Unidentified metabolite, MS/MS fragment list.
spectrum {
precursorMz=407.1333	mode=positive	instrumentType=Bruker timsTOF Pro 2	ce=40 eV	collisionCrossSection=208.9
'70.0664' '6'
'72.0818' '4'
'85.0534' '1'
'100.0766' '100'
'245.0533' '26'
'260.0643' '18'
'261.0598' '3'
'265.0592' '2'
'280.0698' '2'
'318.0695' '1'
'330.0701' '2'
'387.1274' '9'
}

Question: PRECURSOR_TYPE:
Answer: [M+H]+
Question: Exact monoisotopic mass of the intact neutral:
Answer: 406.1253
Question: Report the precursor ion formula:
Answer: C19H18F3N4O3+
Question: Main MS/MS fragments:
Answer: 387.1274 C19H17F2N4O3+, 100.0766 C5H10NO+, 72.0818 C4H10N+, 70.0664 C4H8N+
Question: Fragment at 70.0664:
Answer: C4H8N+
Question: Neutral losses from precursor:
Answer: FH (hydrogen fluoride) to 387.1274
Question: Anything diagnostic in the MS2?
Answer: 100.0766 = methylene-morpholinium
Question: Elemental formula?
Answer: C19H17F3N4O3
Question: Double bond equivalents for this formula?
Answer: 12
Question: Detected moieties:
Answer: tertiary amine; benzene ring; pyridine; morpholine; trifluoromethyl
Question: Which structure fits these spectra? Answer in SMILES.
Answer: CN1CCOC(c2nc(-c3ccc(Oc4ccccc4C(F)(F)F)nc3)no2)C1
